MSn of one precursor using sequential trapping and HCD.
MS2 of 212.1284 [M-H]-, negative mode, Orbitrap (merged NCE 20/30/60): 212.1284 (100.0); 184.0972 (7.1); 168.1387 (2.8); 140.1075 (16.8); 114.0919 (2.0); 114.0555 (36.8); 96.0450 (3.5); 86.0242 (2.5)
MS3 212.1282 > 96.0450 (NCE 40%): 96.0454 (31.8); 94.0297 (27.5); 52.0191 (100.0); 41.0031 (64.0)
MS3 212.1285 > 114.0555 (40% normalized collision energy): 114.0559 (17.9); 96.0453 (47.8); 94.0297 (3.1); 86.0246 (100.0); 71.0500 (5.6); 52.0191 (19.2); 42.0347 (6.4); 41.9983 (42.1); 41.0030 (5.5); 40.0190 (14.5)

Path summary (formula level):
C11H18NO3- -(C6H12O2)-> C5H6NO-
C11H18NO3- -(C6H10O)-> C5H8NO2-
Formula	C11H19NO3
Smiles	CC(C)C(C)C(=O)NC1(C(=O)O)CCC1
Name	1-(2,3-dimethylbutanamido)cyclobutane-1-carboxylic acid
